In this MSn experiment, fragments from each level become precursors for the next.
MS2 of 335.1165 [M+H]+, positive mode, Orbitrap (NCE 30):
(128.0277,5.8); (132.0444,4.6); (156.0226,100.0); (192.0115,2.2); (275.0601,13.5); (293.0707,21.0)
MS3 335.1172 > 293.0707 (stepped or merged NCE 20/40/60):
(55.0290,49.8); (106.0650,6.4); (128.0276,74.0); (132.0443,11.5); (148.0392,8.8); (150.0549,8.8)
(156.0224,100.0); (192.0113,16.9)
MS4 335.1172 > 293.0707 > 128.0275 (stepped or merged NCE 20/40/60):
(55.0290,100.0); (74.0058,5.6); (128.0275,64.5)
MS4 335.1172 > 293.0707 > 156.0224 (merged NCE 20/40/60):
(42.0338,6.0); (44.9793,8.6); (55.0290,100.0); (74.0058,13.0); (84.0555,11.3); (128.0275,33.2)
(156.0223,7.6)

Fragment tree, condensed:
C15H19N4O3S+ -(C3H6)-> C12H13N4O3S+ -(C8H7NO3)-> C4H6N3S+
C15H19N4O3S+ -(C3H6)-> C12H13N4O3S+ -(C7H7NO2)-> C5H6N3OS+
1. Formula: C15H18N4O3S
2. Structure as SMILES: CC(C)OC(=O)c1cccc(NC(=O)CSc2nncn2C)c1
